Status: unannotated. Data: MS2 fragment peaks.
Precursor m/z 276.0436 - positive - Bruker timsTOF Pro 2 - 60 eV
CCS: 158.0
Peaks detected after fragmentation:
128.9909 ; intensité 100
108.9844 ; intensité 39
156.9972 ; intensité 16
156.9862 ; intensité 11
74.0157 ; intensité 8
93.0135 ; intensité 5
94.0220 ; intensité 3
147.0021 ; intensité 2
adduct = [M+H]+
formula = C11H11ClFNO4
smiles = CC(O)(CNC(=O)c1ccc(F)c(Cl)c1)C(=O)O
